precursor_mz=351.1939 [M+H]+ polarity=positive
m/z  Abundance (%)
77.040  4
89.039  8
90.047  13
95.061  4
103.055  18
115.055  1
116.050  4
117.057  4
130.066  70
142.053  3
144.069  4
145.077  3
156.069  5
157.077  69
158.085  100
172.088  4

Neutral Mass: 350.1855
Candidate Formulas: C18H35ClS2 (-0.7 ppm), C18H27ClN4O (-2.0 ppm), C19H22N6O (+3.2 ppm), C19H30N2S2 (+4.5 ppm); 41 CHNOPSFCl formulas within 10 ppm
Formula: C19H22N6O
Fragments: 158.085 C10H10N2+; 157.077 C10H9N2+; 130.066 C9H8N+; 103.055 C8H7+; 90.047 C7H6+
Groups: lactam, secondary amine, benzene ring, imidazole, pyrazole
Smiles: Cn1nccc1C1NC(=O)CCC1NCc1ccc(-n2ccnc2)cc1
Instrument: Bruker timsTOF Pro 2
Collision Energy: 60 eV
Ccs: 182.7
